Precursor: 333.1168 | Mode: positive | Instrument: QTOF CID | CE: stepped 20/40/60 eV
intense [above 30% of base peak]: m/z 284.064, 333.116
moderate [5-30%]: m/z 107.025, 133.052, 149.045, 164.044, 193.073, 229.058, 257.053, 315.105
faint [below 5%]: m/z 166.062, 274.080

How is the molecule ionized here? [M+H]+
Proposed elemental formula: C16H14F2N4O2
Substructures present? alcohol; aniline nitrogen; benzene ring; pyrrolidine; pyrimidine; aryl fluoride
Report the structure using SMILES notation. c1(F)ccc(F)c(C2CC(O)CN2c2ncnc3onc(C)c23)c1
